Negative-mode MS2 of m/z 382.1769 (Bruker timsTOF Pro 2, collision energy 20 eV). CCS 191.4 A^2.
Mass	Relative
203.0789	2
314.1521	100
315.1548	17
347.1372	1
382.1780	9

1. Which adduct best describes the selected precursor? [M-H]-
2. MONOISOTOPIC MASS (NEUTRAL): 383.1845
3. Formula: C21H25N3O4
4. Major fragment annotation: 314.1521 C17H20N3O3-
5. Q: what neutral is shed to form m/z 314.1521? C4H4O
6. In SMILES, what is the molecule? CCNC(=O)c1cccc(CNC(=O)C2CCCCN2C(=O)c2ccco2)c1
